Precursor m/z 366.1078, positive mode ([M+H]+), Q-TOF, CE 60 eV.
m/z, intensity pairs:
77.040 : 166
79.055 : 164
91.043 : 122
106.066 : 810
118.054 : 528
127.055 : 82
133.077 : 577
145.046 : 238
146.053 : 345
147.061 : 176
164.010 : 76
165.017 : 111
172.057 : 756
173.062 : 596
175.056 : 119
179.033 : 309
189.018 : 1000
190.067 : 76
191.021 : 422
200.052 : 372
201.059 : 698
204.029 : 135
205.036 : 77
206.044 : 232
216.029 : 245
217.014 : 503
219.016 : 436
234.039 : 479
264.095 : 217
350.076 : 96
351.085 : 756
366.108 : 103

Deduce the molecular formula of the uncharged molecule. C20H16FN3OS. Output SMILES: CCc1ccnc(-c2nc3sc(C)c(-c4ccc(F)cc4)c3c(=O)[nH]2)c1.
